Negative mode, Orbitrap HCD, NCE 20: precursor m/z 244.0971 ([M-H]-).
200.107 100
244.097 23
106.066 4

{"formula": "C14H15NO3", "rdbe": "8", "smiles": "Cc1ccc(NC(=O)C2CC=CC2)cc1C(=O)O"}
